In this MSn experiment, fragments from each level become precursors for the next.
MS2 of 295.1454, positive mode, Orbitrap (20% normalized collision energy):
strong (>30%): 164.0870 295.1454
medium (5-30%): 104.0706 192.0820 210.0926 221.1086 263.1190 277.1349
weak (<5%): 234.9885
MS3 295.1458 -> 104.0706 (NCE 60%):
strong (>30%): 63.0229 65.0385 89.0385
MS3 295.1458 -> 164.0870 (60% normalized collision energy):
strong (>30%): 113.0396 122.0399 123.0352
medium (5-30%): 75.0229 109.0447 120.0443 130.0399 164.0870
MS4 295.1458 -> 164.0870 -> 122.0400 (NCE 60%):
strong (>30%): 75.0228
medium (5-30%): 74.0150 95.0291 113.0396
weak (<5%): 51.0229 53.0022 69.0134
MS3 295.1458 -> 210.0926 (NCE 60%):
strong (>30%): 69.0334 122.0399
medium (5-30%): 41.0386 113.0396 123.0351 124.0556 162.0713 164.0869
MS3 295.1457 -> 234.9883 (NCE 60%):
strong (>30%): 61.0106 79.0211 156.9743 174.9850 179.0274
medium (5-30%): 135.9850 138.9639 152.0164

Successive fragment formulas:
C15H20FN2O3+ -(C11H10FNO)-> C4H10NO2+
C15H20FN2O3+ -(C5H9NO3)-> C10H11FN+ -(C3H6)-> C7H5FN+
Q: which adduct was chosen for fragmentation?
[M+H]+
Molecular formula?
C15H19FN2O3
Which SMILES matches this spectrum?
O(C)C(=O)CCNC(=O)C1CCN(c2ccccc2F)C1
